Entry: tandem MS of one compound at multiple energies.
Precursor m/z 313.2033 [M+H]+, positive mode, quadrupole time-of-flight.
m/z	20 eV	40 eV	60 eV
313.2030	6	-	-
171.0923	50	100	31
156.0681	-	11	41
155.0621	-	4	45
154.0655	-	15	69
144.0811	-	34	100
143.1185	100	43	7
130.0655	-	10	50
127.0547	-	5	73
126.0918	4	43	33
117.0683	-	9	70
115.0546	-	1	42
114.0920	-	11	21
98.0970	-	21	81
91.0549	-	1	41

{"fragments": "171.0923 C11H11N2+; 156.0681 C10H8N2+; 155.0621 C10H7N2+; 154.0655 C11H8N+; 143.1185 C7H15N2O+; 126.0918 C7H12NO+; 114.0920 C6H12NO+; 98.0970 C6H12N+", "formula": "C18H24N4O", "smiles": "Cc1ccc(-c2n[nH]cc2CN2CC(C(N)=O)CCC2C)cc1"}
